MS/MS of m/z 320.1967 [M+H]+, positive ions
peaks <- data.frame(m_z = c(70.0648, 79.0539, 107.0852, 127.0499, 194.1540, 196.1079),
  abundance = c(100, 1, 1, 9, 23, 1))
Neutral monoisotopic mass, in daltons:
319.1896
Give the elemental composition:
C17H25N3O3
Rings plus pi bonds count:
7
Structural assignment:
COc1nccnc1OC1CCN(C(=O)CCC2CCCC2)C1
Instrument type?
Orbitrap ID-X
Collision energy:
30% (normalized)
